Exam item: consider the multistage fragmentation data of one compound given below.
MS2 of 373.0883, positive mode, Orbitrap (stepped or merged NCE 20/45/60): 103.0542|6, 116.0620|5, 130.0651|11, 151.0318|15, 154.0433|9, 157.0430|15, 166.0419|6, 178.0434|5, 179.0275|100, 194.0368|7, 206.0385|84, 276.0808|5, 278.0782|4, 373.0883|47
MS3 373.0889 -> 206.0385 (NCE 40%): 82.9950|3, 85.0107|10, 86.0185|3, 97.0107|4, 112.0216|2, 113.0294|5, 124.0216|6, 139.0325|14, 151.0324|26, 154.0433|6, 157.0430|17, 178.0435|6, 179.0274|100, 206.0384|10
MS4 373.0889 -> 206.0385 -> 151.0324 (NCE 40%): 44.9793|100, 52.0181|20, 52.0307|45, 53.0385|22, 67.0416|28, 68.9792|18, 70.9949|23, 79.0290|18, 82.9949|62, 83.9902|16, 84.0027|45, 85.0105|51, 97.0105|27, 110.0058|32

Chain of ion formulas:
C18H18ClN4OS+ -(C9H10ClN)-> C9H8N3OS+ -(C2HNO)-> C7H7N2S+
Which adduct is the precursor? [M+H]+
Which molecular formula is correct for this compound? C18H17ClN4OS
Structure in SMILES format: CCc1csc(-n2cc(C(=O)N3CCc4c(Cl)cccc4C3)cn2)n1
